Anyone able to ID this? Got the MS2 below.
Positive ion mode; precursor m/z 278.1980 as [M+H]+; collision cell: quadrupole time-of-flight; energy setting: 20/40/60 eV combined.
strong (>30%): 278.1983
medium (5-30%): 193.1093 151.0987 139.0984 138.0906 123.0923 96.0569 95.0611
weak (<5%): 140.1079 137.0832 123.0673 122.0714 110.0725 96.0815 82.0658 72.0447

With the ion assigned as [M+H]+, the free molecule has mass 278.1980 - 1.0073 = 277.1907.
Candidates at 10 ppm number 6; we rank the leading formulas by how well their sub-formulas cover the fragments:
C14H23N5O +1.7 ppm, 100%
C12H28N3O2P -4.3 ppm, 60%
C13H28ClN3O -4.9 ppm, 40%
C13H27NO5 +6.5 ppm, 40%
C14H23N5O (+1.7 ppm, RDBE 6) gives the best fit to the product ions.
Observed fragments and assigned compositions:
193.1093 C9H13N4O+, loss of C5H11N
151.0987 C7H11N4+, loss of C7H13NO
139.0984 C6H11N4+, loss of C8H13NO
138.0906 C8H12NO+, loss of C6H12N4
123.0923 C7H11N2+, loss of C7H13N3O
96.0569 C4H6N3+, loss of C10H18N2O
95.0611 C5H7N2+, loss of C9H17N3O
So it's Cc1nnc2n1CCN(CCC(=O)NC1CCCC1)C2, which fits C14H23N5O.
